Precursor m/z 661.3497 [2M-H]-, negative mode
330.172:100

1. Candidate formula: C19H25NO4
2. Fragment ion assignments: 330.172 C19H24NO4-
3. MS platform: Bruker timsTOF Pro 2
4. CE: 20 eV
5. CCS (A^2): 255.8
